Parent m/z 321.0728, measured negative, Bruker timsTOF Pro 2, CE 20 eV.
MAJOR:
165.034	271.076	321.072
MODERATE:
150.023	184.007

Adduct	[M-H]-
Formula	C12H16F2N2O4S
Fragments	271.076 C11H15N2O4S-; 184.007 C7H6NO3S-; 165.034 C4H9N2O3S-; 150.023 C4H8NO3S-
Groups	sulfonamide; benzene ring; morpholine
Smiles	O=S(=O)(NCc1ccccc1OC(F)F)N1CCOCC1
